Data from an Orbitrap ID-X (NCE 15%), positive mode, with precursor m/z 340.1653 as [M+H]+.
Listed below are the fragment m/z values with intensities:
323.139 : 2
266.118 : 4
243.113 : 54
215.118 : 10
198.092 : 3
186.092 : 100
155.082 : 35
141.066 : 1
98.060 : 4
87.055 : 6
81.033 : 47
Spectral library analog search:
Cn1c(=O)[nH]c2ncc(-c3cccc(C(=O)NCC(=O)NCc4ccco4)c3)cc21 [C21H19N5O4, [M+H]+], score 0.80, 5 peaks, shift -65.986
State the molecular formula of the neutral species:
C19H21N3O3
Identify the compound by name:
N-({[(furan-2-yl)methyl]carbamoyl}methyl)-4-(1H-indol-3-yl)butanamide
Structure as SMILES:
O=C(CCCc1c[nH]c2ccccc12)NCC(=O)NCc1ccco1
